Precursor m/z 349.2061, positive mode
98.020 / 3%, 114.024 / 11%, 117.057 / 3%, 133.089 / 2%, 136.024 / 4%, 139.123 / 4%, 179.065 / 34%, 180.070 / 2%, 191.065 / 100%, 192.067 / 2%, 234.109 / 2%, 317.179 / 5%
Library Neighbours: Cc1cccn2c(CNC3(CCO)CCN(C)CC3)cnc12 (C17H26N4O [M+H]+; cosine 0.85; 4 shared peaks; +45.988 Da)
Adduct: [M+H]+
Candidate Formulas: C18H34ClO2P (+0.9 ppm), C18H28N4OS (+1.3 ppm), C19H29N2O2P (+6.2 ppm), C22H30ClF (-9.1 ppm); 31 CHNOPSFCl formulas within 10 ppm
Formula: C18H28N4OS
Smiles: COCCN1CCC(NCc2c(C)nc3scc(C4CC4)n23)CC1
Instrument: Bruker timsTOF Pro 2
Collision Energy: 40 eV
Ccs: 190.1
